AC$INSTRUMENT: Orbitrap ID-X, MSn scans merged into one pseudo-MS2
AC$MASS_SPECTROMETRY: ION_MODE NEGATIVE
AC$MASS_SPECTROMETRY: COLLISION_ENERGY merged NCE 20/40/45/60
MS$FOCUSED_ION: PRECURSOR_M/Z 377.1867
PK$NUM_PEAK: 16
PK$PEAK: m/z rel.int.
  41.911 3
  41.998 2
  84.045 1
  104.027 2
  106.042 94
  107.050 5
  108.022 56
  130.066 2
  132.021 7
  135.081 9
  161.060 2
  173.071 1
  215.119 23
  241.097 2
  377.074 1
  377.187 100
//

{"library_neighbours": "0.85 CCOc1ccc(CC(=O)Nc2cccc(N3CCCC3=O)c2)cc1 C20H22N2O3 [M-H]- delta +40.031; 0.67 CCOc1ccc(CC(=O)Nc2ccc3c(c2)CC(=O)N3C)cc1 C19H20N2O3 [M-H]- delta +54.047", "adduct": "[M-H]-", "candidate_formulas": "C15H27F5N2O3 (-0.5 ppm), C23H26N2O3 (-1.0 ppm), C16H26N8OS (-2.8 ppm), C18H29F3N2OS (-3.4 ppm), C16H31FN4OS2 (+4.3 ppm); 31 CHNOPSFCl formulas within 5 ppm", "formula": "C23H26N2O3", "fragments": "215.119 C13H15N2O-; 135.081 C9H11O-; 132.021 C8H4O2-; 107.050 C7H7O-; 106.042 C7H6O-", "smiles": "CCOc1ccc(CC(=O)Nc2ccc3c(c2)CCCN3C(=O)C2CC2)cc1"}
